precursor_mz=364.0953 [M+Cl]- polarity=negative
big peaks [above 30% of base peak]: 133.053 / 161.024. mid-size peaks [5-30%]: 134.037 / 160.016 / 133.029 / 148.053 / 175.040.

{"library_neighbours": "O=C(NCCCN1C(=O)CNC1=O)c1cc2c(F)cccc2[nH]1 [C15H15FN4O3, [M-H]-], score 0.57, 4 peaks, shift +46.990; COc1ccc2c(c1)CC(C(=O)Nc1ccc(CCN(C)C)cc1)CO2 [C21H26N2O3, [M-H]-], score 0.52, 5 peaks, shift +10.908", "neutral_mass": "329.1263", "candidate_formulas": "C18H19NO5 (-1.3 ppm), C13H28ClNO2S2 (+2.7 ppm), C13H22F3NO3S (-4.1 ppm); 25 CHNOPSFCl formulas within 5 ppm", "formula": "C18H19NO5", "fragments": "175.040 C10H7O3-; 161.024 C9H5O3-; 133.053 C8H7NO-; 133.029 C8H5O2-", "rdbe": "10", "smiles": "c1cc(O)c(OC)cc1C=CC(=O)NCC(O)c1ccc(O)cc1", "name": "N-Feruloyloctopamine", "reported_from": "Solanum melongena, Caroxylon tetrandrum, among others", "instrument": "Orbitrap ID-X", "collision_energy": "60% (normalized)"}
